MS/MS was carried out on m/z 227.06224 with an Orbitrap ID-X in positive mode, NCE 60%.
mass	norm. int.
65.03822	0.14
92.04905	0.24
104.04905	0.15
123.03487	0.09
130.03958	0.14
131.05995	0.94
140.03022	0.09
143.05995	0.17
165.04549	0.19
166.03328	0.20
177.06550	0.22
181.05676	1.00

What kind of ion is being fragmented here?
[M+H]+
Top-ranked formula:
C10H8F2N2O2
Structure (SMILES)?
FC(F)(C(=O)O)c1nc2ccccc2n1C
